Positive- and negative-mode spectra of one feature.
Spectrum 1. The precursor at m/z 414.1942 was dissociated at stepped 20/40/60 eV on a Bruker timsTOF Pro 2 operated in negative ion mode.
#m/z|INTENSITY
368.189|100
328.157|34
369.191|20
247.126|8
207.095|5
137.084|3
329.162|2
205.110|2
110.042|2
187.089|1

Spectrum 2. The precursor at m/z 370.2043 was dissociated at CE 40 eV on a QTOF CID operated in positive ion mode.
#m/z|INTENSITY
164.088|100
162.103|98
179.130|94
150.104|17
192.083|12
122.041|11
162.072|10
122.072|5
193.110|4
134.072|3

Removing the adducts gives 369.1960 from 414.1942 as [M+HCOO]-; 369.1970 from 370.2043 as [M+H]+.
{"formula": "C20H24FN5O", "fragments": "from the [M+HCOO]- precursor, 368.189 C20H23FN5O-, 328.157 C17H19FN5O-, 207.095 C11H12FN2O-, 137.084 C6H9N4-", "smiles": "O=C(NCc1nnc(C2CC2)n1C1CC1)C1CCN(c2ccccc2F)C1", "name": "N-[(4,5-dicyclopropyl-4H-1,2,4-triazol-3-yl)methyl]-1-(2-fluorophenyl)pyrrolidine-3-carboxamide"}
